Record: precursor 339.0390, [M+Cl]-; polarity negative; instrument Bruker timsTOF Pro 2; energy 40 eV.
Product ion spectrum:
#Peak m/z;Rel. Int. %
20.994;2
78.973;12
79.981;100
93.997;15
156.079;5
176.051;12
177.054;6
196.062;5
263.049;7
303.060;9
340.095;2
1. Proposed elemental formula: C12H14F2N2O3S
2. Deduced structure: NS(=O)(=O)CCNC(=O)C1CC1c1cccc(F)c1F
